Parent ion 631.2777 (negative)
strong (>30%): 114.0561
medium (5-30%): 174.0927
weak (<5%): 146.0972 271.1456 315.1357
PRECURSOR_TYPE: [2M-H]-
Neutral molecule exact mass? 316.1423
Which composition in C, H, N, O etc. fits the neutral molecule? C17H20N2O4
Structure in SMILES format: Cc1ccc(N2CCC(C(=O)N3CCC(C(=O)O)C3)C2=O)cc1
Which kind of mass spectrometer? Bruker timsTOF Pro 2
Energy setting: 60 eV
Collision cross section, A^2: 247.0
